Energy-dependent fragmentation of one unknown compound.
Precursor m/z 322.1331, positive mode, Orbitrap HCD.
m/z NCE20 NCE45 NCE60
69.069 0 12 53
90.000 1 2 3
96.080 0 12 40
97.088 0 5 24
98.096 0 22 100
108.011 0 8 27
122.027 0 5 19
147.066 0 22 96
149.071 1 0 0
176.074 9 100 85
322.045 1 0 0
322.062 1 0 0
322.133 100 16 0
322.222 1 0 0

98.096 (C6H12N+) becomes the base peak at high energy, while 322.133 (C14H20N5O2S+) holds that role at low energy.
1. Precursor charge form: [M+H]+
2. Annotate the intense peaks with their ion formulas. 176.074 C7H14NO2S+; 147.066 C7H7N4+; 122.027 C3H8NO2S+; 108.011 C2H6NO2S+; 98.096 C6H12N+; 97.088 C6H11N+; 96.080 C6H10N+; 69.069 C5H9+
3. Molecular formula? C14H19N5O2S
4. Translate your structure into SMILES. C1CC(CNc2ncnc3cnccc23)CCN1S(C)(=O)=O
